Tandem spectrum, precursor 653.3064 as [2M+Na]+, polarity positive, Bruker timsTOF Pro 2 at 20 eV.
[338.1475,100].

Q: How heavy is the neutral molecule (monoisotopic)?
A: 315.1583
Q: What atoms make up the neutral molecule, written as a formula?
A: C17H21N3O3
Q: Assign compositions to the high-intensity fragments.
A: 338.1475 C17H21N3NaO3+
